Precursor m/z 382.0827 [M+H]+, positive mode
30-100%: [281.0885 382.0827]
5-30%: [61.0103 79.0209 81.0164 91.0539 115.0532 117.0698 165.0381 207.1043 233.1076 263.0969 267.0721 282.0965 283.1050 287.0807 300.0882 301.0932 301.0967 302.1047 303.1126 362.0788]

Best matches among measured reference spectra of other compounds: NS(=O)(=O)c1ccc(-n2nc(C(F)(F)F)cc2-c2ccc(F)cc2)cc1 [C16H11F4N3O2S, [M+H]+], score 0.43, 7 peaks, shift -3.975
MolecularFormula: C17H14F3N3O2S
Which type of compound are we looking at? Organoheterocyclic compounds > Azoles > Pyrazoles
What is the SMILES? c1c(C(F)(F)F)nn(-c2ccc(S(N)(=O)=O)cc2)c1-c1ccc(C)cc1
Identify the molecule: celecoxib
Which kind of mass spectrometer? Orbitrap ID-X
CE: merged NCE 20/45/60
